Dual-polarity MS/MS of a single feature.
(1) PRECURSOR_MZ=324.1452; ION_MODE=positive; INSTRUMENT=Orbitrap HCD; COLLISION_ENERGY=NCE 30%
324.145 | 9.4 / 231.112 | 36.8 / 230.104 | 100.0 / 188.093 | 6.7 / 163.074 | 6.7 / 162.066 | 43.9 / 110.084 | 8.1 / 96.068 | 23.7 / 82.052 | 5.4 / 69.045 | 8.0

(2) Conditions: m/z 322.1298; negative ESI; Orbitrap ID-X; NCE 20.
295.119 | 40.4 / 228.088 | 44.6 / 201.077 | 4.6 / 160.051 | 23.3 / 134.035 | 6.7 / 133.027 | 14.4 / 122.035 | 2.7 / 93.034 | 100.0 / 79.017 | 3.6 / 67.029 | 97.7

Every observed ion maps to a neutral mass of 323.1379 from 324.1452 as [M+H]+; 323.1371 from 322.1298 as [M-H]-.
{"formula": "C17H17N5O2", "fragments": "from the [M-H]- precursor, 295.119 C16H15N4O2-, 228.088 C11H10N5O-, 160.051 C8H6N3O-, 93.034 C6H5O-, 67.029 C3H3N2-", "smiles": "N#Cc1nc(COc2ccccc2)oc1NCCCn1ccnc1"}
